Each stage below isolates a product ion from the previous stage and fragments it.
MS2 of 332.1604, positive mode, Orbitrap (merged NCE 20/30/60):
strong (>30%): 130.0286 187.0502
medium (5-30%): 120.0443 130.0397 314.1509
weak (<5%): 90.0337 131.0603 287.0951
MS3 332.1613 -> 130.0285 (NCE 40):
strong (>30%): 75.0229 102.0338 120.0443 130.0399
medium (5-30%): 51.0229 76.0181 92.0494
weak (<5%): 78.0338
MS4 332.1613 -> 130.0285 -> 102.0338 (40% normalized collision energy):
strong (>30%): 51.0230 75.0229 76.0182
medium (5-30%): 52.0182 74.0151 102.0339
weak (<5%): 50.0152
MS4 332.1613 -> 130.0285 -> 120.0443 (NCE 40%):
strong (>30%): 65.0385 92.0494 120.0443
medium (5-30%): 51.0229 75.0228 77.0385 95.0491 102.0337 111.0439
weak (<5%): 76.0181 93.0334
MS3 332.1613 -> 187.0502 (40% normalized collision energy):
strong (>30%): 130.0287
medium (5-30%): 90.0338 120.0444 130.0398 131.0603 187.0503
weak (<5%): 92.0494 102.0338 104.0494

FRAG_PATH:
C17H22N3O4+ -(C9H18N2O3)-> C8H4NO+ -(CO)-> C7H4N+
C17H22N3O4+ -(C7H15NO2)-> C10H7N2O2+
{"adduct": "[M+H]+", "formula": "C17H21N3O4", "smiles": "O=C(c1ccccc1-c1nc(C)no1)N1CCC(O)(COC)CC1"}
